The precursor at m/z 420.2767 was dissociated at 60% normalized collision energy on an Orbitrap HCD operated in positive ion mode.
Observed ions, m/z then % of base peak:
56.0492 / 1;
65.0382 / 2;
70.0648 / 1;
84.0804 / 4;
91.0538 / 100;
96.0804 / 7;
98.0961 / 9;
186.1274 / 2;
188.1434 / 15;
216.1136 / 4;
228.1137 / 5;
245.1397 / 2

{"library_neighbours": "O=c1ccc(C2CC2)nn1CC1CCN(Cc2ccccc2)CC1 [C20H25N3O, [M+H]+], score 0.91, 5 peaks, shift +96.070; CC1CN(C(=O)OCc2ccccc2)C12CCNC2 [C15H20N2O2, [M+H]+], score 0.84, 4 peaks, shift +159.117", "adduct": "[M+H]+", "formula": "C25H33N5O", "fragments": "228.1137 C13H14N3O+, 188.1434 C13H18N+, 98.0961 C6H12N+, 96.0804 C6H10N+, 91.0538 C7H7+", "rdbe": "12", "class": "Piperidines / Benzylpiperidines", "smiles": "CC1CN(CC2CCN(Cc3ccccc3)CC2)C(=O)N(c2cccc(C(=N)N)c2)C1"}
